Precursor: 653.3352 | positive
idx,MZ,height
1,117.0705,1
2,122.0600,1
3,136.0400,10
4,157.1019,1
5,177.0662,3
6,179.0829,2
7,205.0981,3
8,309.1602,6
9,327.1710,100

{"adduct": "[2M+H]+", "formula": "C19H22N2O3", "fragments": "327.1710 C19H23N2O3+; 309.1602 C19H21N2O2+; 177.0662 C9H9N2O2+; 136.0400 C7H6NO2+", "smiles": "C1CC(c2ccccc2)C(CO)CN1C(=O)c1ccn(C)c(=O)c1", "instrument": "Bruker timsTOF Pro 2", "collision_energy": "stepped 20/40/60 eV", "ccs": "249.9"}
